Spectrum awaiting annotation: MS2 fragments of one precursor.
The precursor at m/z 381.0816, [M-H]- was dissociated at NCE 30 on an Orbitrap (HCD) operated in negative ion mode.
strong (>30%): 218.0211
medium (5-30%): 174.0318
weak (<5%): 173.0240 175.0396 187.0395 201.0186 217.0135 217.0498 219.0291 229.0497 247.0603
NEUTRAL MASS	382.0900
PRECURSOR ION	C17H17O10-
FRAGMENTS	219.0291 C11H7O5-; 218.0211 C11H6O5-; 174.0318 C10H6O3-
NEUTRAL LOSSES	C6H10O5 (an anhydrohexose) to 219.0291
FORMULA	C17H18O10
RDBE	9
CLASS	Organooxygen compounds / Carbohydrates and carbohydrate conjugates
GROUPS	carboxylic acid, phenol, alcohol, glycoside, benzene ring
SMILES	O=C(O)c1cc(O)c2cccc(O)c2c1OC1OC(CO)C(O)C(O)C1O
